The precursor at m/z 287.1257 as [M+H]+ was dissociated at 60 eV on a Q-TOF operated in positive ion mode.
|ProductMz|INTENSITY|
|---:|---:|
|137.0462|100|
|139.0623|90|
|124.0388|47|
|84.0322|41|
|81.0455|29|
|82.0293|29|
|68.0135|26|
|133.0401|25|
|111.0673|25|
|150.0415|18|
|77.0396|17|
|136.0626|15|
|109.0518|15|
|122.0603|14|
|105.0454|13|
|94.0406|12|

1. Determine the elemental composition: C13H14N6O2
2. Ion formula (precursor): C13H15N6O2+
3. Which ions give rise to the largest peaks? 133.0401 C7H5N2O+, 111.0673 C4H7N4+, 81.0455 C4H5N2+
4. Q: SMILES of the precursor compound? CNc1n[nH]c(N)c1-c1nc(-c2ccc(OC)cc2)no1
